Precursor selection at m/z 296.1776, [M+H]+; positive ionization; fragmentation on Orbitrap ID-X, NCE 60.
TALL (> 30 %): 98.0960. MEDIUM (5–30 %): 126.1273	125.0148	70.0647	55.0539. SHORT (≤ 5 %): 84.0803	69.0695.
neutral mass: 295.1703
formula: C17H26ClNO
groups: tertiary amine; benzene ring; piperidine; aryl chloride
name: Pitolisant
smiles: Clc1ccc(CCCOCCCN2CCCCC2)cc1
